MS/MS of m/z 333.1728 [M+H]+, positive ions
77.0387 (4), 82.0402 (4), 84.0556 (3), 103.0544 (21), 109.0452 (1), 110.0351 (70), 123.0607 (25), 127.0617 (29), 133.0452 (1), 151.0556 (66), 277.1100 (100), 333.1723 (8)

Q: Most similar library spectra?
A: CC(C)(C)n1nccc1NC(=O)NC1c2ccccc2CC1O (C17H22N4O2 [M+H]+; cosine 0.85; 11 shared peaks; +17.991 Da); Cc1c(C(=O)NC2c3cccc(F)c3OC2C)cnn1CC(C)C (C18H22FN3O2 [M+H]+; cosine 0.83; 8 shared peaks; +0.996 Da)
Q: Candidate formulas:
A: C16H28O5S (-0.7 ppm), C17H21FN4O2 (+2.0 ppm), C9H25FN6O4S (+4.0 ppm), C18H30Cl2O (-5.6 ppm), C12H21F5N4O (+5.9 ppm); 40 CHNOPSFCl formulas within 10 ppm
Q: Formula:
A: C17H21FN4O2
Q: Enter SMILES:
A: CC(C)(C)n1cc(NC(=O)NC2CCOc3ccc(F)cc32)cn1
Q: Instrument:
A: Bruker timsTOF Pro 2
Q: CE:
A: stepped 20/40/60 eV
Q: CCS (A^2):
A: 186.9
